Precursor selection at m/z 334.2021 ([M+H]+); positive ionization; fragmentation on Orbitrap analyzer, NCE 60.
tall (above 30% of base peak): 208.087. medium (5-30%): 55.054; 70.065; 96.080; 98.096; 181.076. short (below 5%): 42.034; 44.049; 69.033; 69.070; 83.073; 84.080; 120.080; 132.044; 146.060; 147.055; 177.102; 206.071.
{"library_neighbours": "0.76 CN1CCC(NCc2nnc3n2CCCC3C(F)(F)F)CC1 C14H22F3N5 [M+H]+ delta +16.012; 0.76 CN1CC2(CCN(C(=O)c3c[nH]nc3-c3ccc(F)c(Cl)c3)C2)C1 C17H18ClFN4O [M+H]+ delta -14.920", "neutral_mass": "333.1953", "formula": "C20H23N5", "smiles": "C1CN(C)CC1CN(C)c1nc(-c2cccnc2)nc2ccccc12"}
